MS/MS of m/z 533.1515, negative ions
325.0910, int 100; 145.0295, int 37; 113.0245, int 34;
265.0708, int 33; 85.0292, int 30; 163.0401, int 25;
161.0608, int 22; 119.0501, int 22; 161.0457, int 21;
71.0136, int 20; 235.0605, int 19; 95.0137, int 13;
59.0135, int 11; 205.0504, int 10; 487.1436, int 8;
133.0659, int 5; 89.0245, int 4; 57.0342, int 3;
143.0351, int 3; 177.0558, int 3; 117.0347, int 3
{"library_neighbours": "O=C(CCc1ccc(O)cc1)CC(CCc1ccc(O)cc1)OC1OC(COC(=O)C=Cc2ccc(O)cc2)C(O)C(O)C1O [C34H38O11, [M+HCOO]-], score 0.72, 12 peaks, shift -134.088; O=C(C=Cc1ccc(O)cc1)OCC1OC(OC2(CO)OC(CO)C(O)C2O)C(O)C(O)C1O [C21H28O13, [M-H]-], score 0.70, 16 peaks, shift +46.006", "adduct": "[M+HCOO]-", "candidate_formulas": "C21H28O13 (+0.6 ppm), C19H24N10O2S2 (+1.6 ppm), C24H26F2N4OS2 (+3.5 ppm), C16H27F6N2O6P (+4.5 ppm); 195 CHNOPSFCl formulas within 5 ppm", "formula": "C21H28O13", "precursor_ion": "C22H29O15-", "class": "Hydroxycinnamic acids and derivatives", "smiles": "O=C(C=Cc1ccc(O)cc1)OCC1OC(O)C(OC2OC(CO)C(O)C(O)C2O)C(O)C1O", "instrument": "Orbitrap ID-X", "collision_energy": "NCE 15/20/60 merged"}
